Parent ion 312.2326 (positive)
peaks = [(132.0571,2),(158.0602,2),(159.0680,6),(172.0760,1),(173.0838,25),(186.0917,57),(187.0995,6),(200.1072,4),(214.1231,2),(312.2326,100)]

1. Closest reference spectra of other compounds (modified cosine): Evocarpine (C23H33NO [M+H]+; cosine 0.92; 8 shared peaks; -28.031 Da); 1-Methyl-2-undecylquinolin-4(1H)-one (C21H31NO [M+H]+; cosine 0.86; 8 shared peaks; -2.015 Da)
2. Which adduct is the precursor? [M+H]+
3. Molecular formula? C21H29NO
4. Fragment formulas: 200.1072 C13H14NO+; 187.0995 C12H13NO+; 186.0917 C12H12NO+; 173.0838 C11H11NO+; 159.0680 C10H9NO+
5. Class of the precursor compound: Quinolones and derivatives
6. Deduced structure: CCCCC=CCCCCCc1cc(=O)c2ccccc2n1C
7. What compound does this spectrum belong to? (Z)-1-Methyl-2-(undec-6-enyl)quinolin-4(1H)-one
8. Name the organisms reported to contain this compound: Tetradium ruticarpum
9. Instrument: Orbitrap ID-X
10. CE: stepped or merged NCE 20/60
